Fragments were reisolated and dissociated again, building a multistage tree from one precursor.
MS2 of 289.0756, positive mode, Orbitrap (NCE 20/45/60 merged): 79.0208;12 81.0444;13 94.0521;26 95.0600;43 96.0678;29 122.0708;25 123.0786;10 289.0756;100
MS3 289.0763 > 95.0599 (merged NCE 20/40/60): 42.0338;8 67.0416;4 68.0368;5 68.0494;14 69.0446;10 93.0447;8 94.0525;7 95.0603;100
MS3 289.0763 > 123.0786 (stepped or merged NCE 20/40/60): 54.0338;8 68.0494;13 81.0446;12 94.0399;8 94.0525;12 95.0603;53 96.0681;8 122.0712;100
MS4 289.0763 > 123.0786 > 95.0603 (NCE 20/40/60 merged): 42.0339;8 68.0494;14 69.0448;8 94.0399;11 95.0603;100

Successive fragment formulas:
C13H13N4O2S+ -(C8H6N2O2S)-> C5H7N2+
C13H13N4O2S+ -(C7H4NO2S)-> C6H9N3+ -(CH2N)-> C5H7N2+
{"adduct": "[M+H]+", "formula": "C13H12N4O2S", "smiles": "c12ccnn1CCN(S(=O)(=O)c1ccc(C#N)cc1)C2"}
